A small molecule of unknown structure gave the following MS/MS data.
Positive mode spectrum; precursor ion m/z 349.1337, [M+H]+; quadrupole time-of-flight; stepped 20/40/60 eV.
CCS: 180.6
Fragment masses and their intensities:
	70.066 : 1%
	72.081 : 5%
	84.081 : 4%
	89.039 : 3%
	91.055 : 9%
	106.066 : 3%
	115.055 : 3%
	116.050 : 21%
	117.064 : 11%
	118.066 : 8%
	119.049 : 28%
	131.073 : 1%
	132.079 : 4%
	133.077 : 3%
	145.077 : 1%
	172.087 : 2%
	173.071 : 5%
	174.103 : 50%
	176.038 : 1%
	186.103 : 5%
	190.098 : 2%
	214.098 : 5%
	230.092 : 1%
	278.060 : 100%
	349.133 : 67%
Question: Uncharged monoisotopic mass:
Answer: 348.1256
Question: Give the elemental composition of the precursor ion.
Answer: C16H21N4O3S+
Question: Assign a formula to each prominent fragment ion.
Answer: 278.060 C12H12N3O3S+; 174.103 C10H12N3+; 91.055 C7H7+; 84.081 C5H10N+; 72.081 C4H10N+
Question: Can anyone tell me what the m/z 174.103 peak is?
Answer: C10H12N3+
Question: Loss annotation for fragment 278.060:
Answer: C4H9N
Question: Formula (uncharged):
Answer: C16H20N4O3S
Question: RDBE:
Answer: 9
Question: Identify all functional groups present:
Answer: amide, benzene ring
Question: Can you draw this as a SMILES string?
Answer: Cc1ccccc1-c1nnc(S(=O)(=O)CC(=O)N(C)C2CC2)n1C
